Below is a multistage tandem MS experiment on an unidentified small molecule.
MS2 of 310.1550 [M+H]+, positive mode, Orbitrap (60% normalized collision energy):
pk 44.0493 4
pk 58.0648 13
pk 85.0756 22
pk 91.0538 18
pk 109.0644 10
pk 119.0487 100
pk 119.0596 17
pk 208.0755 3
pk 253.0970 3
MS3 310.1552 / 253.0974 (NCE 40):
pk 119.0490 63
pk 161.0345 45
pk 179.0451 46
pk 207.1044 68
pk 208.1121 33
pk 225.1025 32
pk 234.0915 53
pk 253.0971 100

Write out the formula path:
C18H20N3O2+, minus C3H7N gives C15H13N2O2+
FORMULA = C18H19N3O2
SMILES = O=c1oc(-c2ccc(C)cc2)cc(N2CCN(C)CC2)c1C#N
